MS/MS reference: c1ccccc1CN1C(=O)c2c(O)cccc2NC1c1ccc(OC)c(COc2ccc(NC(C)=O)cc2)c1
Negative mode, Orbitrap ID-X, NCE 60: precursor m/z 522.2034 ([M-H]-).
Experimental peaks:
{(134.024, 1.00) <C7H4NO2->,(149.048, 0.28) <C8H7NO2->,(251.081, 0.08) <C15H11N2O2->,(118.029, 0.07) <C7H4NO->,(150.056, 0.07) <C8H8NO2->,(160.027, 0.06) <C8H4N2O2->,(61.988, 0.05),(106.029, 0.03) <C6H4NO->}
